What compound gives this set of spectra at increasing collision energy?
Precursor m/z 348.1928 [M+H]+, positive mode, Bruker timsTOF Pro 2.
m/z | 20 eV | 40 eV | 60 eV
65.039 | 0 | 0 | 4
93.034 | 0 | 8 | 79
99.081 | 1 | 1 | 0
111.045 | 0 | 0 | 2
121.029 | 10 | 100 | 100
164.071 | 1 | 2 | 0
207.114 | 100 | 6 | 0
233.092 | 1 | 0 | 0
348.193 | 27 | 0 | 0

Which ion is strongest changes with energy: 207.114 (C11H15N2O2+) at the low end, 121.029 (C7H5O2+) at the high end.
Question: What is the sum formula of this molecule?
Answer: C18H25N3O4
Question: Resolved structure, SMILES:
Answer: CC(NC(=O)N1CCN(C(=O)c2cccc(O)c2)CC1)C1CCCO1
